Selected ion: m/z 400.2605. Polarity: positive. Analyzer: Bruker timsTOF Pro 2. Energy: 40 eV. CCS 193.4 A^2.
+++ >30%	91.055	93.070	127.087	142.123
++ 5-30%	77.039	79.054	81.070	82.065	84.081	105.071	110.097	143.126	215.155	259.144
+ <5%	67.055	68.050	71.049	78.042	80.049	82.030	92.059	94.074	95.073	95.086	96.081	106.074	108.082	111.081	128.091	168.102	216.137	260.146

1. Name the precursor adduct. [M+H]+
2. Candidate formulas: C23H33N3O3 (+2.6 ppm), C17H35F2N3O5 (-3.1 ppm), C17H34N7O2P (+5.2 ppm); 45 CHNOPSFCl formulas within 10 ppm
3. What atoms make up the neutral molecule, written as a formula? C23H33N3O3
4. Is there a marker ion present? 91.055 = benzyl/tropylium, 84.081 = tetrahydropyridinium (piperidine type), 77.039 = phenyl
5. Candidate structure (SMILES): COCC1(C2CC2)CN(C(=O)NC2CCN(C(=O)CCc3ccccc3)CC2)C1
